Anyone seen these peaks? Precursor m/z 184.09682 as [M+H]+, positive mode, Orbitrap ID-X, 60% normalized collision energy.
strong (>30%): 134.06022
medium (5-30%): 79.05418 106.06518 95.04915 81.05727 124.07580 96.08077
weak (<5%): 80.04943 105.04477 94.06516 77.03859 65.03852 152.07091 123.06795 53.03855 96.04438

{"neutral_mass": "183.0895", "precursor_ion": "C9H14NO3+", "fragments": "152.07091 C8H10NO2+, 134.06022 C8H8NO+, 124.07580 C7H10NO+, 106.06518 C7H8N+, 96.08077 C6H10N+, 94.06516 C6H8N+, 81.05727 C5H7N+, 80.04943 C5H6N+", "neutral_losses": "CH4O (methanol) to 152.07091", "formula": "C9H13NO3", "rdbe": "4", "class": "Pyridines and derivatives", "np_class": "Alkaloids / Nicotinic acid alkaloids / Pyridine alkaloids", "groups": "alcohol, methoxy, pyridine", "smiles": "COCc1c(CO)cnc(C)c1O", "name": "Ginkgotoxin", "main_genus": "Ginkgo"}
